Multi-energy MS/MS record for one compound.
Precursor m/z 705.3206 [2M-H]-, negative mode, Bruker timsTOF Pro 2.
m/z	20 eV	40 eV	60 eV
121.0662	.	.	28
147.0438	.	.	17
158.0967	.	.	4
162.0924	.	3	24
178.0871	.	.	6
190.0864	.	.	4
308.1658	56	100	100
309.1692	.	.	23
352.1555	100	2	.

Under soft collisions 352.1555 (C21H22NO4-) leads; under hard collisions 308.1658 (C20H22NO2-) leads.
1. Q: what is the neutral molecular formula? C21H23NO4
2. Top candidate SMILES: COc1cccc(CC(=O)N2CCC(C(=O)O)(c3ccccc3)CC2)c1
